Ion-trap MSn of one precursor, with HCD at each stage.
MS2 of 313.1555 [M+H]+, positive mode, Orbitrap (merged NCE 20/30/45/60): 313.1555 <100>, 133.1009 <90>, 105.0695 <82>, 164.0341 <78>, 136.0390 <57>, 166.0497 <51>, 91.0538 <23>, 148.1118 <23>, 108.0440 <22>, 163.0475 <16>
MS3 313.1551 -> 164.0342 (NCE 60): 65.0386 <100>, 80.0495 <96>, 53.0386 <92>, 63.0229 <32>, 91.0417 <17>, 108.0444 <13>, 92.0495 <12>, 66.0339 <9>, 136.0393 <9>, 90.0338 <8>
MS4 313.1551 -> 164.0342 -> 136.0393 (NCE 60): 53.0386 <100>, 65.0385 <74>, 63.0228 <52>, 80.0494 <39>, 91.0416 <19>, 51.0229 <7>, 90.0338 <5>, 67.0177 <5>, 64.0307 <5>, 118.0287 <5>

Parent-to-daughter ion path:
C18H21N2O3+ -(C10H15N)-> C8H6NO3+ -(CO)-> C7H6NO2+
Formula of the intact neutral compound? C18H20N2O3
Structure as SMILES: Cc1ncc(C(=O)O)cc1C(=O)NCc1ccc(C(C)C)cc1
